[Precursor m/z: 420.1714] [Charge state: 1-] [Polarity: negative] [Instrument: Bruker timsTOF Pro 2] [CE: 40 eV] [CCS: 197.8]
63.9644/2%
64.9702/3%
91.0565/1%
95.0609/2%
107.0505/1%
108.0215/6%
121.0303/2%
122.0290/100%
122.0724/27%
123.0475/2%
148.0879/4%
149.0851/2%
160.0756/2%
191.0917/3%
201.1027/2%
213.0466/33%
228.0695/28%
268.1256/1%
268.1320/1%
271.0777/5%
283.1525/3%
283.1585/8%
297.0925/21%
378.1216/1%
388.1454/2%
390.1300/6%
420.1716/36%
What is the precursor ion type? [M-H]-. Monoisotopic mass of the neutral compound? 421.1784. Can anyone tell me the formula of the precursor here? C19H26N5O4S-. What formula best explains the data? C19H27N5O4S. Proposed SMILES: COc1ccc(C(=O)NC(C)c2nnc3n2CCCC3)cc1S(=O)(=O)NC(C)C.
